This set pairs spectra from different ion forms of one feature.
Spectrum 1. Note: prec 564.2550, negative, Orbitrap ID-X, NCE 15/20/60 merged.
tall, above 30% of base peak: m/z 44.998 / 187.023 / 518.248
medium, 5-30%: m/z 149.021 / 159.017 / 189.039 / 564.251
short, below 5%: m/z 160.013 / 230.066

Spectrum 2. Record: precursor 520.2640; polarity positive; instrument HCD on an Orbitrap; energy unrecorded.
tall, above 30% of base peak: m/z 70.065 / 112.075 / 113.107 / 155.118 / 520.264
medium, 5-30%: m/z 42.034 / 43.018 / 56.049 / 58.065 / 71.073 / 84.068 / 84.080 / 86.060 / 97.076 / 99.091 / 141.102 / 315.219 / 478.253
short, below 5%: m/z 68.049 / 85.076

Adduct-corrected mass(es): 519.2568 from 564.2550 as [M+HCOO]-, 519.2567 from 520.2640 as [M+H]+.
1. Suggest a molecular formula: C25H32F3N7O2
2. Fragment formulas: from the [M+H]+ precursor, 155.118 C8H15N2O+, 113.107 C6H13N2+, 112.075 C6H10NO+, 70.065 C4H8N+, 43.018 C2H3O+
3. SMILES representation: CC(=O)N1CCN(CCOc2ccc(C3CCN(C4=Nn5c(nnc5C(F)(F)F)CC4)CC3)cc2)CC1
